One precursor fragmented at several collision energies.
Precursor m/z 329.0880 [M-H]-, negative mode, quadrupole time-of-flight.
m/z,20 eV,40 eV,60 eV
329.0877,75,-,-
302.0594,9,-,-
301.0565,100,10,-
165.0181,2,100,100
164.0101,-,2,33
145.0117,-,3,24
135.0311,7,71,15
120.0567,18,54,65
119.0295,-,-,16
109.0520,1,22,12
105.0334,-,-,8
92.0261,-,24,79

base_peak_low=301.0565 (C14H10FN4OS-); base_peak_high=165.0181 (C9H6FS-)
Question: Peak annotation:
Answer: 301.0565 C14H10FN4OS-, 165.0181 C9H6FS-, 164.0101 C9H5FS-, 145.0117 C9H5S-, 135.0311 C5H3N4O-, 120.0567 C6H6N3-, 109.0520 C4H5N4-
Question: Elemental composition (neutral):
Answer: C16H15FN4OS
Question: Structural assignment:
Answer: Cc1c(C(=O)NC2(c3nnc[nH]3)CCC2)sc2cccc(F)c12
